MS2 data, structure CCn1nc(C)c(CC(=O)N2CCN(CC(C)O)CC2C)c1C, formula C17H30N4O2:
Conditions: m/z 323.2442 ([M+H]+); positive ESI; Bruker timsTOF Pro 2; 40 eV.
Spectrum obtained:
98.0968:32[C6H12N+] 109.0765:237[C6H9N2+] 126.1157:34[C7H14N2+] 137.1080:999[C8H13N2+] 141.1390:48[C8H17N2+] 159.1499:146[C8H19N2O+] 165.1026:43[C9H13N2O+]
